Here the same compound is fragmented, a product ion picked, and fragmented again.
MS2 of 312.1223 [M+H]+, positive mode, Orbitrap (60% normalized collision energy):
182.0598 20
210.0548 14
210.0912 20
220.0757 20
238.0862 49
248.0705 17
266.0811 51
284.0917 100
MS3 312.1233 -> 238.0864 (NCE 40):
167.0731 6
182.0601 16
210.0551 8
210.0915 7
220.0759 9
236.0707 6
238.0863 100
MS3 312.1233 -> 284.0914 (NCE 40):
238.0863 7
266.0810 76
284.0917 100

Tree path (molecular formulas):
C18H18NO4+ -(C3H6O2)-> C15H12NO2+
C18H18NO4+ -(C2H4)-> C16H14NO4+
Best-fit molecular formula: C18H17NO4. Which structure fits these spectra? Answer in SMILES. CCOC(=O)c1cc2c(n(-c3ccccc3)c1=O)CCCC2=O.
